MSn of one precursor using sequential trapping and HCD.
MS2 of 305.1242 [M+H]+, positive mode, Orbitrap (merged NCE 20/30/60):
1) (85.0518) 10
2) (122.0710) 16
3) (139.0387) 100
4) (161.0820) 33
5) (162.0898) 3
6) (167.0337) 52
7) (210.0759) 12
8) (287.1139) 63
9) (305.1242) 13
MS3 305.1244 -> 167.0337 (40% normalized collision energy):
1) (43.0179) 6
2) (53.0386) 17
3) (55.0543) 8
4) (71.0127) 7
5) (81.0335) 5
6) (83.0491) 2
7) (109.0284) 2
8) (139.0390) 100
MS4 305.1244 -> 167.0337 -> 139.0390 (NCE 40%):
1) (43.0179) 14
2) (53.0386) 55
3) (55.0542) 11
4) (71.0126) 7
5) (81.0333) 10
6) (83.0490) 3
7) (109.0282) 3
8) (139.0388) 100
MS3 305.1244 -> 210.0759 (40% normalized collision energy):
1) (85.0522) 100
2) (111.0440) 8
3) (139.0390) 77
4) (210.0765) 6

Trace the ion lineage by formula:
C14H17N4O4+ -(C6H10N4)-> C8H7O4+ -(CO)-> C7H7O3+
C14H17N4O4+ -(C4H5N3)-> C10H12NO4+
Q: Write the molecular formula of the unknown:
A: C14H16N4O4
Q: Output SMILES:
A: Cc1cc(=O)c(OCC(=O)NCCNc2ncccn2)co1
